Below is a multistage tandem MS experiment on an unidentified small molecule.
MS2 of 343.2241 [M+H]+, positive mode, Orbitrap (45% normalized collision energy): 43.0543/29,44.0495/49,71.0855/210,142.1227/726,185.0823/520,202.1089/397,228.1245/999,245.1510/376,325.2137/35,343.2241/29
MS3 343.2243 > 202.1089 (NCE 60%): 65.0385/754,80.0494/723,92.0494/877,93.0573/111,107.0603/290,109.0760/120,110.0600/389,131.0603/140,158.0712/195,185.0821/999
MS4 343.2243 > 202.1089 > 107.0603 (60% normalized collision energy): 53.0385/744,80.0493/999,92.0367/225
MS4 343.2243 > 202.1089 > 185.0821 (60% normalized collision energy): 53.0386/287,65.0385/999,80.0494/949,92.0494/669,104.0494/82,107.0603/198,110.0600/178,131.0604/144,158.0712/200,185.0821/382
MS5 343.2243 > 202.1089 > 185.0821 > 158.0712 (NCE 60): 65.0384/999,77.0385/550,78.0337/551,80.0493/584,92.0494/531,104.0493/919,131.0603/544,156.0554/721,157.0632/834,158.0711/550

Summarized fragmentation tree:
C18H27N6O+ -(C8H15NO)-> C10H12N5+ -(C4H5N3)-> C6H7N2+
C18H27N6O+ -(C8H15NO)-> C10H12N5+ -(H3N)-> C10H9N4+ -(CHN)-> C9H8N3+
Which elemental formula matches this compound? C18H26N6O
What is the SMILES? N(CCNc1ccc(Nc2cccc(C)n2)nn1)C(=O)C(CC)CC
